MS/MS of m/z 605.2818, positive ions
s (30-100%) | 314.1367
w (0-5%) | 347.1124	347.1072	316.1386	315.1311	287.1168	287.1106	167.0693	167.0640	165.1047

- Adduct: [2M+Na]+
- Determine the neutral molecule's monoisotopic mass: 291.1471
- Empirical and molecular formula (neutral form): C16H21NO4
- Which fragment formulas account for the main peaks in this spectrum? 314.1367 C16H21NNaO4+; 167.0693 C9H11O3+
- Common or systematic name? 2-{[1-(methoxymethyl)cyclobutyl]formamido}-3-phenylpropanoic acid
- Candidate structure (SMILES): COCC1(C(=O)NC(Cc2ccccc2)C(=O)O)CCC1
- MS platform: Bruker timsTOF Pro 2
- CE: 40 eV
- CCS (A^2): 241.1
